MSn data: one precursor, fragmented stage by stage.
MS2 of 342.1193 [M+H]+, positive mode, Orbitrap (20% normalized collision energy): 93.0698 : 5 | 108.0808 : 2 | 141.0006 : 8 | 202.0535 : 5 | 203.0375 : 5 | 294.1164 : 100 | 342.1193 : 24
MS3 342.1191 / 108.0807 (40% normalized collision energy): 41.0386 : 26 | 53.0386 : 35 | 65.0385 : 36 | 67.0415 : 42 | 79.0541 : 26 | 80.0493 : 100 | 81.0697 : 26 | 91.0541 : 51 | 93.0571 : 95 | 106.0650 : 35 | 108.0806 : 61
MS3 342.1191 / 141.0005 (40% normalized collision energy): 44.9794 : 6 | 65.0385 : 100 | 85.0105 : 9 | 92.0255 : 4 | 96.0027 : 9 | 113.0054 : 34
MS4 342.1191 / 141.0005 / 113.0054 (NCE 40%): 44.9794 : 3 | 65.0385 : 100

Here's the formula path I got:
C16H24NO3S2+, minus C9H14O3S2 gives C7H10N+
C16H24NO3S2+, minus C10H19NOS gives C6H5O2S+, minus CO gives C5H5OS+
{"formula": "C16H23NO3S2", "smiles": "CCOc1ccccc1S(=O)(=O)N1C2CCC1CC(SC)C2"}
